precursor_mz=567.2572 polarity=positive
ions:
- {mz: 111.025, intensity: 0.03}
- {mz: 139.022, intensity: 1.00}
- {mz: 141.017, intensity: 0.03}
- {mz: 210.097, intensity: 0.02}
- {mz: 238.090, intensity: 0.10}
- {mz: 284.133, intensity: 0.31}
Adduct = [2M+H]+
Formula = C14H21NO3S
Precursor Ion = C28H43N2O6S2+
Fragments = 284.133 C14H22NO3S+; 238.090 C12H16NO2S+; 139.022 C7H7OS+
Smiles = CC(C)(C(=O)OCC)N(C)C(=O)c1cc(C)sc1C
Name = ethyl 2-[1-(2,5-dimethylthiophen-3-yl)-N-methylformamido]-2-methylpropanoate
Instrument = Bruker timsTOF Pro 2
Collision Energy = 20/40/60 eV combined
